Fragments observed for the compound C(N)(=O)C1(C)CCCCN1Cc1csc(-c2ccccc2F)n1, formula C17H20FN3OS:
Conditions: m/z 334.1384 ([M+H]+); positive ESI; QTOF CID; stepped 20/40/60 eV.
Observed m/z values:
above 30% of base peak: 192.0284	289.1174	334.1387 | 5-30%: 70.9955	122.0404 | below 5%: 96.0814	165.0171
Ion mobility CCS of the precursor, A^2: 176.2
